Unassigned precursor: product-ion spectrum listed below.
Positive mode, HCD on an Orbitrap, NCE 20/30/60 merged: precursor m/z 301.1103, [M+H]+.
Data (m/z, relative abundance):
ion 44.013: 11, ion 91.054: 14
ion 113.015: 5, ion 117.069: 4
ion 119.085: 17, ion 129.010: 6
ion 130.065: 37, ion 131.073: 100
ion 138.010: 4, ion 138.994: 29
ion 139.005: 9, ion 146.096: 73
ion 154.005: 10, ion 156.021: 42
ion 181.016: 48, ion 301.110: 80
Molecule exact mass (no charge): 300.1029
Determine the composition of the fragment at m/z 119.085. C9H11+
The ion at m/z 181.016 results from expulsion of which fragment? C9H12
Which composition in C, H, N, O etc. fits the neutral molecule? C17H17ClN2O
double_bond_equivalents: 10
What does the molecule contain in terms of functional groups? amide, benzene ring, aryl chloride
Propose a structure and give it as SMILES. Cc1cc(C)c(C=NNC(=O)c2cccc(Cl)c2)c(C)c1
Can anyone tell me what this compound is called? 3-chloro-N'-(mesitylmethylene)benzohydrazide
